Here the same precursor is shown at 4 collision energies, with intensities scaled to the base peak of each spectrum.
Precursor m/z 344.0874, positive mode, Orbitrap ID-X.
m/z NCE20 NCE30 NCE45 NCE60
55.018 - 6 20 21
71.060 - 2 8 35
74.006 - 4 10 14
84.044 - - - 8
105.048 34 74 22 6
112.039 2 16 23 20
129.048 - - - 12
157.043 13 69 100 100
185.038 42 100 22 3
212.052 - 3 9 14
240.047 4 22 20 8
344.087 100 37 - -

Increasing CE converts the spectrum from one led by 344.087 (C14H16F2N3O3S+) to one led by 157.043 (C6H9N2OS+).
Question: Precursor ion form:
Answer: [M+H]+
Question: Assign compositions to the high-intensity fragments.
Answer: 240.047 C11H8F2NO3+, 212.052 C10H8F2NO2+, 185.038 C7H9N2O2S+, 157.043 C6H9N2OS+, 129.048 C5H9N2S+, 112.039 C5H6NO2+, 105.048 C3H9N2S+, 74.006 C2H4NS+
Question: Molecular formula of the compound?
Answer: C14H15F2N3O3S
Question: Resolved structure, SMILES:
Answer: CN=C1SC(CC(=O)Nc2ccc(OC(F)F)cc2)C(=O)N1C
